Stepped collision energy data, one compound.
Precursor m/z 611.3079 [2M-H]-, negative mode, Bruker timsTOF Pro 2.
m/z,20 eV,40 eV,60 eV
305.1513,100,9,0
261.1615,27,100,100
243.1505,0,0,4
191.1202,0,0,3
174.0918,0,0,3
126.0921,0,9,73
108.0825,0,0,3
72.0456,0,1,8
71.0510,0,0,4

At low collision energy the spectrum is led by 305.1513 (C16H21N2O4-); at high energy, 261.1615 (C15H21N2O2-) takes over.
Formula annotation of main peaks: 305.1513 C16H21N2O4-; 261.1615 C15H21N2O2-; 126.0921 C7H12NO-. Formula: C16H22N2O4. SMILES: c1ccc(N2CCC(NC(=O)C(C)C(=O)O)CC2)c(OC)c1.
